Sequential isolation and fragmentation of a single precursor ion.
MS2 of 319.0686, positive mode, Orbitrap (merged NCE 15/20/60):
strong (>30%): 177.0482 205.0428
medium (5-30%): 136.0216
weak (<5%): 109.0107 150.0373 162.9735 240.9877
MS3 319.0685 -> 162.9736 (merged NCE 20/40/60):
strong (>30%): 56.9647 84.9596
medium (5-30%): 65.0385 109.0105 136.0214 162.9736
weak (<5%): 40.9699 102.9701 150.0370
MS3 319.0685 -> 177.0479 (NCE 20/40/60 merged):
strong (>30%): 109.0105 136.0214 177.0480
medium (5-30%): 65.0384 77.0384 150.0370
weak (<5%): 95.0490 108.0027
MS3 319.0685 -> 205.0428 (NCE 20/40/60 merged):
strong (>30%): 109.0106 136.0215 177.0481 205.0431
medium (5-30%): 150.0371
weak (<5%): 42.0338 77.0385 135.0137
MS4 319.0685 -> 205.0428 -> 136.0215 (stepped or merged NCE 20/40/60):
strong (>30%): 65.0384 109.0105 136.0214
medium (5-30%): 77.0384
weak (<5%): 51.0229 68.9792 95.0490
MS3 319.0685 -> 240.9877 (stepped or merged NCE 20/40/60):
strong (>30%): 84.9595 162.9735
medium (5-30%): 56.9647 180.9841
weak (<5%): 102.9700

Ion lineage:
C14H15N4OS2+ -(C5H6N2OS)-> C9H9N2S+
C14H15N4OS2+ -(C4H6N2S)-> C10H9N2OS+ -(C3H3NO)-> C7H6NS+
Question: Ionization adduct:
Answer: [M+H]+
Question: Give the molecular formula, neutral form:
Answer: C14H14N4OS2
Question: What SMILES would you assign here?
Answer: Cc1csc(NC(=O)CN(C)c2nc3ccccc3s2)n1
